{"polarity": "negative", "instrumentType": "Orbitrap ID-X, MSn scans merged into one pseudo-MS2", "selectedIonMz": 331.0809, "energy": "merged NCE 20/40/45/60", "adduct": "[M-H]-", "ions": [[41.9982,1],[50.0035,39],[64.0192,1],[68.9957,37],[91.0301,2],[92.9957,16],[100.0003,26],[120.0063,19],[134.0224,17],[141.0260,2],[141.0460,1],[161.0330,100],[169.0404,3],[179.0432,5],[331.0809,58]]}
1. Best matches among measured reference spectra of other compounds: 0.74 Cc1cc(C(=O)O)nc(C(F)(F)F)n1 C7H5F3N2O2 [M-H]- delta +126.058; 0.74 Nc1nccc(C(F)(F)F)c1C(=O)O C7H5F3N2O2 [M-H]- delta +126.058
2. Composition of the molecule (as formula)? C16H11F3N4O
3. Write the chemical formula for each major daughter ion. 169.0404 C10H5N2O-, 161.0330 C6H4F3N2-, 68.9957 CF3-
4. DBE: 12
5. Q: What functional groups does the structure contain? amide, benzene ring, pyridine, pyrimidine, trifluoromethyl
6. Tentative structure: Cc1nc(C(=O)Nc2cccc3ncccc23)cc(C(F)(F)F)n1
